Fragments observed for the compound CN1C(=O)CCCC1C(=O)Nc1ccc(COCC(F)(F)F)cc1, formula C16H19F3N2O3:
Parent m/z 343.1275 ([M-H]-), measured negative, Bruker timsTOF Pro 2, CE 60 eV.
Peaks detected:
68.9961=100
99.0063=9
106.0667=19
